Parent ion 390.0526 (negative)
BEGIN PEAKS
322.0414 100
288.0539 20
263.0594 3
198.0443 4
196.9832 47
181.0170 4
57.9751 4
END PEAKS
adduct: [M+Cl]-
candidate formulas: C17H14ClN5O2 (-1.1 ppm), C14H23ClFNO2S2 (-3.0 ppm), C11H18FN3O7S (-4.9 ppm); 54 CHNOPSFCl formulas within 5 ppm
formula: C17H14ClN5O2
precursor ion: C17H14Cl2N5O2-
smiles: O=c1c2cnc3nc(-c4ccc(Cl)cc4)nn3c2ccn1CCCO
instrument: Orbitrap ID-X
collision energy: 15% (normalized)
